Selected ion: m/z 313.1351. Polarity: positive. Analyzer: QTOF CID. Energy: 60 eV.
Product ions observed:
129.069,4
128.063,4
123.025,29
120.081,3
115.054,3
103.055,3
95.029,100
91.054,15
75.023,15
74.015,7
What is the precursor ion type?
[M+H]+
Suggest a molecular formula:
C18H17FN2O2
Canonical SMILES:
O=C1CCC(NC(=O)c2cccc(F)c2)C(c2ccccc2)N1
